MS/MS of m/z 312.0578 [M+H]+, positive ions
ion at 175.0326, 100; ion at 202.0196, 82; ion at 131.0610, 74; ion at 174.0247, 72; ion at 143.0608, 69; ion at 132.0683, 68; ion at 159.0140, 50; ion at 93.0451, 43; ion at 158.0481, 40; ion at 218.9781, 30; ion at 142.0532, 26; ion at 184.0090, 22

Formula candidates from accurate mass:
C13H14ClN3O2S (+3.2 ppm), C13H8F3N3O3 (-4.0 ppm), C14H6F5N3 (+7.5 ppm), C8H12ClF2N7S (-8.4 ppm); 72 CHNOPSFCl formulas within 10 ppm
Which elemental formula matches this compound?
C13H14ClN3O2S
Which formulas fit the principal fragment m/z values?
218.9781 C10H4ClN2S+; 175.0326 C9H7N2S+; 174.0247 C9H6N2S+; 159.0140 C9H5NS+; 93.0451 C5H5N2+
Degree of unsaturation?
8
Substructures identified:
alcohol, urea, pyridine, thiophene, aryl chloride
2D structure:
CC(CO)NC(=O)Nc1cccnc1-c1ccc(Cl)s1
Putative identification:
1-[2-(5-chlorothiophen-2-yl)pyridin-3-yl]-3-[(2S)-1-hydroxypropan-2-yl]urea
MS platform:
Bruker timsTOF Pro 2
Energy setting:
60 eV
Collision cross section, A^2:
169.2
